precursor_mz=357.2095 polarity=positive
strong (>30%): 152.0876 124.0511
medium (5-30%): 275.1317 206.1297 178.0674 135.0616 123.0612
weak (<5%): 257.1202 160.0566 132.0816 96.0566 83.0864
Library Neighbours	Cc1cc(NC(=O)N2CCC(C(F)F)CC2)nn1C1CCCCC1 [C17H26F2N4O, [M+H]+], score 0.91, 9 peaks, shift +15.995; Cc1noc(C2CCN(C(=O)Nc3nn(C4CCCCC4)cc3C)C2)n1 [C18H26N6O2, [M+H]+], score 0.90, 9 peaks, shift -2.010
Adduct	[M+H]+
Formula	C20H25FN4O
Groups	urea; benzene ring; pyrazole; aryl fluoride
Smiles	C1CCC(n2nc(NC(=O)N3CCc4ccc(F)cc4C3)cc2C)CC1
Instrument	Bruker timsTOF Pro 2
Collision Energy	40 eV
Ccs	194.6
